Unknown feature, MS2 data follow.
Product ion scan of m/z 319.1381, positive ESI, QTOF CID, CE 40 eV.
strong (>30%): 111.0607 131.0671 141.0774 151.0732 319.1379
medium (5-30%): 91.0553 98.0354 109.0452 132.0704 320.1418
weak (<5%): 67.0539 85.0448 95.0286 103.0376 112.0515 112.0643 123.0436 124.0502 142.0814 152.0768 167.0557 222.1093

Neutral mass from [M+H]+: 319.1381 - 1.0073 = 318.1308 Da.
Taking C13H17F3N4O2 from the 48 candidates at 10 ppm (+1.5 ppm error, RDBE 6).
Fragment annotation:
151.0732 C7H10F3+, loss of C6H8N4O2
141.0774 C5H9N4O+, loss of C8H9F3O
131.0671 C7H9F2+, loss of C6H9FN4O2
111.0607 C7H8F+, loss of C6H10F2N4O2
109.0452 C7H6F+, loss of C6H12F2N4O2
Cleaved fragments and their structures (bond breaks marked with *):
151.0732 *C1CCC(C(F)(F)F)CC1
141.0774 *N1CCn2c(n[nH]c2=O)C1
The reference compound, O=C(C1CCC(C(F)(F)F)CC1)N1CCn2c(n[nH]c2=O)C1, has the formula C13H17F3N4O2.
